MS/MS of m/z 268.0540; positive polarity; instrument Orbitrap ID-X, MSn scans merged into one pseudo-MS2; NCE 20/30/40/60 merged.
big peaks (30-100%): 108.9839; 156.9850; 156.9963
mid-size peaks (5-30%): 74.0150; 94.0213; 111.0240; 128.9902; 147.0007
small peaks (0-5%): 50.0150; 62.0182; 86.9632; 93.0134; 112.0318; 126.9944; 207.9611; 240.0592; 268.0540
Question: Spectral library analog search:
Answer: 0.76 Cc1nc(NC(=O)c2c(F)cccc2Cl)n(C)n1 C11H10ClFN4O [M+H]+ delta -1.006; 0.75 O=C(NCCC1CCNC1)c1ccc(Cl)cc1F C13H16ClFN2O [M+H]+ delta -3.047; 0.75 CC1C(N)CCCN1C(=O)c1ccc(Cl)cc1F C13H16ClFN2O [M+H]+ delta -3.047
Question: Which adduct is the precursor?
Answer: [M+H-H2O]+
Question: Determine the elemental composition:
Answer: C13H13ClFNO3
Question: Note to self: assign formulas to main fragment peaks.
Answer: 156.9850 C7H3ClFO+; 108.9839 C6H2Cl+; 74.0150 C6H2+
Question: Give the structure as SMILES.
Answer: N1(C(=O)c2cc(Cl)ccc2F)CCCC(C(=O)O)C1
